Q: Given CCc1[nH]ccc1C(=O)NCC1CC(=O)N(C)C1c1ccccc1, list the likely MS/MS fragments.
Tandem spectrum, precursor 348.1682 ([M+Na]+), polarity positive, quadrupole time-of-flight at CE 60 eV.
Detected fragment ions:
70.0638 Th / 3 = C4H8N+; 77.0373 Th / 2;
82.0644 Th / 4 = C5H8N+; 84.0814 Th / 3 = C5H10N+;
96.0427 Th / 3 = C3H7NNaO+; 96.0811 Th / 4 = C6H10N+;
105.0697 Th / 6 = C8H9+; 133.1011 Th / 23 = C10H13+;
139.0868 Th / 100 = C7H11N2O+; 140.0832 Th / 3;
183.1062 Th / 3; 202.1243 Th / 3
